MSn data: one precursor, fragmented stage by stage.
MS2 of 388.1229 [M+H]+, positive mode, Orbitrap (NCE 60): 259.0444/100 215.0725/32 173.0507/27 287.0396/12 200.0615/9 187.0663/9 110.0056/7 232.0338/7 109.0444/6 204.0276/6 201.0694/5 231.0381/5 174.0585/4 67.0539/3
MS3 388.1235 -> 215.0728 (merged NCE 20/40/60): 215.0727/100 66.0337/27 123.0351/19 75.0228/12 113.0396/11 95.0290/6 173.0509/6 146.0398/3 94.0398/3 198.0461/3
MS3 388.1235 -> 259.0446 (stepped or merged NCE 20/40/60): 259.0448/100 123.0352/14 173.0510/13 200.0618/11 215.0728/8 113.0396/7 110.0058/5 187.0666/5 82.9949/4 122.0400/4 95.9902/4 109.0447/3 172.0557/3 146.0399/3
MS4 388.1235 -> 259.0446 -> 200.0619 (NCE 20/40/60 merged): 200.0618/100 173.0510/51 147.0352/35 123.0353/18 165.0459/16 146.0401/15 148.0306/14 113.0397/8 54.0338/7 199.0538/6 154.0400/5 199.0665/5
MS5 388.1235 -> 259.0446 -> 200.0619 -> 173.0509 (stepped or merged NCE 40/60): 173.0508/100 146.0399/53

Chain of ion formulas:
C18H19FN5O2S+ -(C7H11NO2S)-> C11H8FN4+
C18H19FN5O2S+ -(C6H11NO2)-> C12H8FN4S+ -(CHNS)-> C11H7FN3+ -(CHN)-> C10H6FN2+
Question: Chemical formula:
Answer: C18H18FN5O2S
Question: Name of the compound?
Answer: 2-{[6-(4-fluorophenyl)-[1,2,4]triazolo[4,3-b]pyridazin-3-yl]sulfanyl}-N-[(oxolan-2-yl)methyl]acetamide
Question: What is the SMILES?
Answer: O=C(CSc1nnc2ccc(-c3ccc(F)cc3)nn12)NCC1CCCO1
